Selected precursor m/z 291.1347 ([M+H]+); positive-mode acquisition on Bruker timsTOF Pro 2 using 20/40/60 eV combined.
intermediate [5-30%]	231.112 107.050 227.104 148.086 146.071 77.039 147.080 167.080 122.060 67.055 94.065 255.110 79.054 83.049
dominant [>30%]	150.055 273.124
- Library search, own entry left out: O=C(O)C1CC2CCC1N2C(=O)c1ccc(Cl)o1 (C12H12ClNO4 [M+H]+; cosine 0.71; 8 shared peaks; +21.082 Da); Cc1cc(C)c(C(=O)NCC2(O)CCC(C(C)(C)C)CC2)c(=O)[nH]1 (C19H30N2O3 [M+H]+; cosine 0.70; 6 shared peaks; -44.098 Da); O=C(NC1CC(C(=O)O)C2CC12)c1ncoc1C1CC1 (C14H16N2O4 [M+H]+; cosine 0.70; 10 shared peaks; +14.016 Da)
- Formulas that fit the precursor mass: C10H21F3N2O2S (-0.6 ppm), C16H14N6 (-2.0 ppm), C15H18N2O4 (+2.6 ppm), C11H22F3O3P (+5.4 ppm), C10H18F4N2O3 (+7.1 ppm); 29 CHNOPSFCl formulas within 10 ppm
- Formula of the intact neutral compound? C15H18N2O4
- From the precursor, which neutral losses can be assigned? H2O (water) to 273.124
- Compound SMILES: O=C(NC1CC1C1CC1C(=O)O)c1coc(C2CCC2)n1
